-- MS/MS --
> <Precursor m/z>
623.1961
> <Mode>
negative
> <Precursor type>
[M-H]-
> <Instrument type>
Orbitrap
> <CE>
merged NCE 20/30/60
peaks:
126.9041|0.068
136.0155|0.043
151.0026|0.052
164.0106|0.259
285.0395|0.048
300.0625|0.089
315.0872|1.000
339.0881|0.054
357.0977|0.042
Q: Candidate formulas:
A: C21H43Cl2N6O7PS (+0.8 ppm), C25H40ClF2N6O2PS2 (-2.3 ppm), C29H36O15 (-3.3 ppm); 467 CHNOPSFCl formulas within 5 ppm
Q: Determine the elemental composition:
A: C29H36O15
Q: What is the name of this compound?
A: Methyl hesperidin
Q: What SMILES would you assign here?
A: COc1ccc(C2CC(=O)c3c(O)cc(OC4OC(COC5OC(C)C(O)C(O)C5O)C(O)C(O)C4O)cc3O2)cc1OC
